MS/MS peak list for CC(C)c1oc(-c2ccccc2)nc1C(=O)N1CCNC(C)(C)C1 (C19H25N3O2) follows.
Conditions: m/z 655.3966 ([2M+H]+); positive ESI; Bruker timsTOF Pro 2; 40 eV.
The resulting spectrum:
[257.129 | 35 / 328.202 | 100]
CCS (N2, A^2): 273.2
